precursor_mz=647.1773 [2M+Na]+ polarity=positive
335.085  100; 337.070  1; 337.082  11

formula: C14H17FN2O3S
instrument: Bruker timsTOF Pro 2
collision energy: 40 eV
ccs: 238.7
